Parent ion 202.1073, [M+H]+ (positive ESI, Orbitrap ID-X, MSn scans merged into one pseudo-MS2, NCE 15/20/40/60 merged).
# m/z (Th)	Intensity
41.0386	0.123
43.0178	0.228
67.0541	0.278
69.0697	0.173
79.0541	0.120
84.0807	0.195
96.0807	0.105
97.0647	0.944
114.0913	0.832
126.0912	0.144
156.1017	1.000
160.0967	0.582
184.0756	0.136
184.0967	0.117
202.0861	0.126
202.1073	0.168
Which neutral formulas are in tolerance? C9H15NO4 (-0.4 ppm). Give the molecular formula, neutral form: C9H15NO4. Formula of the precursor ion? C9H16NO4+. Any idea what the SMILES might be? CC(=O)NC(C(=O)O)C1CCOCC1.
